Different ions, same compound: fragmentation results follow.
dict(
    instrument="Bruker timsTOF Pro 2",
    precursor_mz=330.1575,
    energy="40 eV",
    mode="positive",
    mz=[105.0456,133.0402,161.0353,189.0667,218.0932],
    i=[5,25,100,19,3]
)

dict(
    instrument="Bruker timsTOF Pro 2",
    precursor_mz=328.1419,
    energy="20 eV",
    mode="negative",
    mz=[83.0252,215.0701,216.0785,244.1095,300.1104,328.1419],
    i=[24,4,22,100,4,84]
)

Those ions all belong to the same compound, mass 329.1502 from 330.1575 as [M+H]+, 329.1492 from 328.1419 as [M-H]-.
Formula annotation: C16H19N5O3. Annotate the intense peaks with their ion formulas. from the [M+H]+ precursor, 189.0667 C10H9N2O2+; 161.0353 C8H5N2O2+; 133.0402 C7H5N2O+; 105.0456 C6H5N2+. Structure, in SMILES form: c1cc(C(=O)NC(C)(C)c2noc(C)n2)cc2nc(OCC)[nH]c12.
